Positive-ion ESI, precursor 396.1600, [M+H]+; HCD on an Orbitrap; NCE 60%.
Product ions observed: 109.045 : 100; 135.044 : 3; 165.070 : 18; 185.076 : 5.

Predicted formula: C23H22FNO4
Annotate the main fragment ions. 185.076 C13H10F+, 165.070 C13H9+, 109.045 C7H6F+
Connectivity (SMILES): COc1cccc(CNCc2ccc(C(=O)O)cc2)c1OCc1ccccc1F
